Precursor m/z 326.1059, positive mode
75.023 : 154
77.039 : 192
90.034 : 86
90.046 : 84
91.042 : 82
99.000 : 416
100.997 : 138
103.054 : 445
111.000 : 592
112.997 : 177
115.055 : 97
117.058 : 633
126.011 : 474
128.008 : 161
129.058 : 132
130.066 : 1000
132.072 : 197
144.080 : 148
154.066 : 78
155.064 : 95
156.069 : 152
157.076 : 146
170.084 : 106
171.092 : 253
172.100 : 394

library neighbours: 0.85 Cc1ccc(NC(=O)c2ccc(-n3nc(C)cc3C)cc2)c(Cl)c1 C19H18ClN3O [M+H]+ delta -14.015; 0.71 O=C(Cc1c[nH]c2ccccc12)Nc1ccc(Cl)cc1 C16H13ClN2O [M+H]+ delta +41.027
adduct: [M+H]+
candidate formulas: C18H16ClN3O (+1.3 ppm), C11H13ClFN9 (+6.1 ppm), C12H21Cl2N3O3 (+8.1 ppm); 58 CHNOPSFCl formulas within 10 ppm
formula: C18H16ClN3O
smiles: Cc1cc(C)n(-c2ccc(C(=O)Nc3cccc(Cl)c3)cc2)n1
instrument: Bruker timsTOF Pro 2
collision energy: 60 eV
ccs: 186.3
